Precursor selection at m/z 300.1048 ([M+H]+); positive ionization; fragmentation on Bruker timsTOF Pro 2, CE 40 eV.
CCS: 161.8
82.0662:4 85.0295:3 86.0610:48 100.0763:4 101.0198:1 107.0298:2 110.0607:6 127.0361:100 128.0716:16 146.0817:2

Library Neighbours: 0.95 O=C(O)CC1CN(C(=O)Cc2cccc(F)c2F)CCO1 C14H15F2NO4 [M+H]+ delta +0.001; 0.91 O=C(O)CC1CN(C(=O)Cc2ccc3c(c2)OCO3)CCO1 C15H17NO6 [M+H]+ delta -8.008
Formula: C14H15F2NO4
Fragments: 128.0716 C6H10NO2+, 127.0361 C7H5F2+, 86.0610 C4H8NO+
Diagnostic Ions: 100.0763 = methylene-morpholinium
Smiles: O=C(O)CC1CN(C(=O)Cc2cc(F)ccc2F)CCO1
